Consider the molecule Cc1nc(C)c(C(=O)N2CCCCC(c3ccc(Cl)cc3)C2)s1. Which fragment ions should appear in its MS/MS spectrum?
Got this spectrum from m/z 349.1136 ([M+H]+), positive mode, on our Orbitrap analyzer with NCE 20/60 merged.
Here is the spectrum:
masses: [70.9947, 112.0213, 114.0370, 125.0150, 140.0162, 151.0307, 349.1130]
heights: [17, 10, 4, 25, 32, 5, 100]
ion: [null, "C5H6NS+", "C5H8NS+", "C7H6Cl+", "C6H6NOS+", "C9H8Cl+", "C18H22ClN2OS+"]
